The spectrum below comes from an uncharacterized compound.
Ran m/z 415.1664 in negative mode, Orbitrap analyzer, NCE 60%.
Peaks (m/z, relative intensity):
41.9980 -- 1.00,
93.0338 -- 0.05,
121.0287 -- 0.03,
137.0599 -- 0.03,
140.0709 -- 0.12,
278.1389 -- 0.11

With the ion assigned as [M-H]-, the free molecule has mass 415.1664 + 1.0073 = 416.1737.
Candidates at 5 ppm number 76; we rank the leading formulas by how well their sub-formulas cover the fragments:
C25H24N2O4 +0.2 ppm, 100%
C15H22F2N8O4 +1.1 ppm, 100%
C18H24N8O2S -1.5 ppm, 100%
C12H23F3N8O5 -1.6 ppm, 100%
C22H25FN2O5 -2.6 ppm, 100%
C22H25FN2O5 and C25H24N2O4 tie on the fragments. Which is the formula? C22H25FN2O5 (-2.6 ppm, RDBE 11).
Given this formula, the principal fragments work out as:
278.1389 C15H20NO4-, loss of C7H4FNO
140.0709 C7H10NO2-, loss of C15H14FNO3
121.0287 C7H5O2-, loss of C15H19FN2O3
93.0338 C6H5O-, loss of C16H19FN2O4
41.9980 CNO-, loss of C21H24FNO4; cyanate
Substructures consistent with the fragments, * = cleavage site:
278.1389 *OC1CCCC(NC(=O)c2ccc(OC)cc2OC)C1
Match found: C22H25FN2O5 / COc1ccc(C(=O)NC2CCCC(OC(=O)Nc3ccc(F)cc3)C2)c(OC)c1
